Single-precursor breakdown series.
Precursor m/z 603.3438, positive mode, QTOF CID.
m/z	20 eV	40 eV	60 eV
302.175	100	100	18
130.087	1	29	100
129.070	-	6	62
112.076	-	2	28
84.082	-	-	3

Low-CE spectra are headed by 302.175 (C18H24NO3+); high-CE spectra are headed by 130.087 (C6H12NO2+).
1. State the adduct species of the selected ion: [2M+H]+
2. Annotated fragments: 302.175 C18H24NO3+, 130.087 C6H12NO2+, 129.070 C10H9+, 112.076 C6H10NO+
3. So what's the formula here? C18H23NO3
4. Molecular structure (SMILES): C1CN(C(=O)CC2CCc3ccccc3C2)CCC1C(=O)O
